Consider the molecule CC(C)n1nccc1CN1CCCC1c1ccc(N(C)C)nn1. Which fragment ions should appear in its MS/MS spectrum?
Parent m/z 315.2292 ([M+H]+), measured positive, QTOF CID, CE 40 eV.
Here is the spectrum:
81.045 : 999 C4H5N2+, 94.065 : 30 C6H8N+, 123.092 : 546 C7H11N2+, 124.087 : 123 C6H10N3+, 136.112 : 21, 150.103 : 28 C8H12N3+, 164.119 : 263 C9H14N3+, 174.103 : 55 C10H12N3+, 176.119 : 123 C10H14N3+, 178.134 : 21 C10H16N3+, 191.130 : 47 C10H15N4+
CCS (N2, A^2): 172.1
